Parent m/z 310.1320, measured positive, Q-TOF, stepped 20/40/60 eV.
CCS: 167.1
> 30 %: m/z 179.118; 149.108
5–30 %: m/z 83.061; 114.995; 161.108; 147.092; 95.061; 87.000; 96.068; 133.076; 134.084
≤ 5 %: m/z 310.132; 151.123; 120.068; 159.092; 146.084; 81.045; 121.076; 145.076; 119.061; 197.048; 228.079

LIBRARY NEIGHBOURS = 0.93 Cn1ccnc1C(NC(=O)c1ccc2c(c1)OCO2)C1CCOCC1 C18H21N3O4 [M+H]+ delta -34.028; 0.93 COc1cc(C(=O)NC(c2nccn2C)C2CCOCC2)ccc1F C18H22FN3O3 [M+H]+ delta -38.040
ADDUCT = [M+H]+
FORMULA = C15H20ClN3O2
GROUPS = secondary amine; furan; imidazole; aryl chloride
SMILES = Cn1ccnc1C(NCc1ccc(Cl)o1)C1CCOCC1
